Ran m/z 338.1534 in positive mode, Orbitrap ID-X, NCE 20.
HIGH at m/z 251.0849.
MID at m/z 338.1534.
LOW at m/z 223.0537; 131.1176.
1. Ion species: [M+H]+
2. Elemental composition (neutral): C16H23N3O3S
3. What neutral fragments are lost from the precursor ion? C4H9NO (morpholine) to 251.0849
4. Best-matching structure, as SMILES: CCOC(=O)c1ccc(NC(=S)NCCN2CCOCC2)cc1
